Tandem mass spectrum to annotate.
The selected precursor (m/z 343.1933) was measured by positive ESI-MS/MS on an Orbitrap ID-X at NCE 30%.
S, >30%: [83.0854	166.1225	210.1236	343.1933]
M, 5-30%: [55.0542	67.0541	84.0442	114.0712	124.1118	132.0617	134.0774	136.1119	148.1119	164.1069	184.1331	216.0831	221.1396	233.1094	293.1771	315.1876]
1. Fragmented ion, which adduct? [M+H]+
2. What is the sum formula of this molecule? C16H24F2N4O2
3. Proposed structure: Cc1c(C(=O)N2CCC(F)(F)C(CO)C2)nnn1CC1CCCC1
